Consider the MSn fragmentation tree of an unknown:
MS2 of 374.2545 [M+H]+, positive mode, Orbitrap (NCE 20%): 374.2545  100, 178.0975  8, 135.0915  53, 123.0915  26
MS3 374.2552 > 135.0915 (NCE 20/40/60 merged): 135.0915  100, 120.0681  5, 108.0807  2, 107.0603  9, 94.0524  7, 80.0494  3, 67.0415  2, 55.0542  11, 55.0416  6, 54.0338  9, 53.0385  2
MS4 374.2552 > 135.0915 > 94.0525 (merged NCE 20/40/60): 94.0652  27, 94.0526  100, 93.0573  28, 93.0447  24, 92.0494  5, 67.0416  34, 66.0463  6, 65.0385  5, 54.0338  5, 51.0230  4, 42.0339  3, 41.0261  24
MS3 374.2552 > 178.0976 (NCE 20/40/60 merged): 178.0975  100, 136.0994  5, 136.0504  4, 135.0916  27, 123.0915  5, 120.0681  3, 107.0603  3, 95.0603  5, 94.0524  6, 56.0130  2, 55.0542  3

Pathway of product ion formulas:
C20H32N5O2+ -(C12H21N3O2)-> C8H11N2+ -(C3H5)-> C5H6N2+
C20H32N5O2+ -(C11H20N2O)-> C9H12N3O+
1. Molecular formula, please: C20H31N5O2
2. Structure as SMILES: CC(=O)N1CCN(C(=O)NCc2cnc3n2CCCC3)CC12CCCCC2
